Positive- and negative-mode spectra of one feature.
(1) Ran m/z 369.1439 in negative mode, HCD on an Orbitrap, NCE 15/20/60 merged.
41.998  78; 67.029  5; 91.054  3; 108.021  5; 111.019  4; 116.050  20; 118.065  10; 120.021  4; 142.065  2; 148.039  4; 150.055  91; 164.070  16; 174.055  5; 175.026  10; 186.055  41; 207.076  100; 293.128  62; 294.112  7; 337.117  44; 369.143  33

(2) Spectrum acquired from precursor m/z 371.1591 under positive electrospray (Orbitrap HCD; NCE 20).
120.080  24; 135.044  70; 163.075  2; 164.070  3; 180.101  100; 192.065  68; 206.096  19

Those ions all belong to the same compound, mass 370.1512 from 369.1439 as [M-H]-; 370.1518 from 371.1591 as [M+H]+.
FORMULA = C20H22N2O5
FRAGMENTS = from the [M-H]- precursor, 337.117 C19H17N2O4-, 293.128 C18H17N2O2-, 207.076 C10H11N2O3-, 150.055 C8H8NO2-, 41.998 CNO-
SMILES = COC(=O)C(Cc1ccccc1)NC(=O)CNC(=O)c1ccc(OC)cc1
